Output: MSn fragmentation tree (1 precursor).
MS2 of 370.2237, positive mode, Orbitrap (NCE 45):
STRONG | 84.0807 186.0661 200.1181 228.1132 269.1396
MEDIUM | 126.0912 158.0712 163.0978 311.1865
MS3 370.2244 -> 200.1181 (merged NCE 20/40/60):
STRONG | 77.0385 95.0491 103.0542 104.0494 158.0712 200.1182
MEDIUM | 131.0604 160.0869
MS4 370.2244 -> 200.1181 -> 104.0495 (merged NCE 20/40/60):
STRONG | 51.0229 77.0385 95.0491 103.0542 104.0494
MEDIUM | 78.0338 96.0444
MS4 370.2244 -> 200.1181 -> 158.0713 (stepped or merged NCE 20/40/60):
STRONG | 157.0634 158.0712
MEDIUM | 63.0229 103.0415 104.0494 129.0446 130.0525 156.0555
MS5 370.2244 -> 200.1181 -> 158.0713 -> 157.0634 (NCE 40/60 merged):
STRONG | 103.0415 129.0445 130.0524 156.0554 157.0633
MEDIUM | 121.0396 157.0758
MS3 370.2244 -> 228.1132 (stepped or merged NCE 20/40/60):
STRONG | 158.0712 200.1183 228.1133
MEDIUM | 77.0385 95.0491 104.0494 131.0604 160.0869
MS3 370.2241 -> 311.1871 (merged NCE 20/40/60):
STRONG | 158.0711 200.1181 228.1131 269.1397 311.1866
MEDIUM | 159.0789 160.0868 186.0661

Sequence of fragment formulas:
C20H28N5O2+ -(C8H14N2O2)-> C12H14N3+ -(C3H6)-> C9H8N3+ -(H)-> C9H7N3+
C20H28N5O2+ -(C7H14N2O)-> C13H14N3O+
C20H28N5O2+ -(C2H5NO)-> C18H23N4O+
{"adduct": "[M+H]+", "formula": "C20H27N5O2", "smiles": "CC(=O)NC1CCCN(C(=O)c2cc(C3CC3)nc3c2cnn3C(C)C)C1"}
